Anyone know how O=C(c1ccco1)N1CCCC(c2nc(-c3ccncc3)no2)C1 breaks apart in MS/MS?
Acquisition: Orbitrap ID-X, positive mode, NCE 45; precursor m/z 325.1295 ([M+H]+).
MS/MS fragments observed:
95.012 999 C5H3O2+
121.039 487 C6H5N2O+
325.129 348 C17H17N4O3+
94.065 65 C6H8N+
105.044 61 C6H5N2+
214.097 43 C12H12N3O+
188.081 42 C10H10N3O+
67.054 40 C5H7+
146.034 33 C7H4N3O+
178.086 27 C10H12NO2+
95.049 26 C6H7O+
205.097 25
